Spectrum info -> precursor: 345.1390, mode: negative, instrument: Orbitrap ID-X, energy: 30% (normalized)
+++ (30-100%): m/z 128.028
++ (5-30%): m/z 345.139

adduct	[M-H]-
candidate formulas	C17H22N4O2S (-0.2 ppm), C18H28Cl2O2 (-1.0 ppm), C17H19F5N2 (-1.6 ppm), C10H25ClFN6O2P (+3.9 ppm), C15H29Cl2FO3 (-4.3 ppm); 35 CHNOPSFCl formulas within 5 ppm
formula	C17H22N4O2S
fragments	128.028 C4H6N3S-
groups	tertiary amine, piperidine, furan, thiazole
smiles	CCc1nc2sc(C(c3ccco3)N3CCCC(C)C3)c(O)n2n1
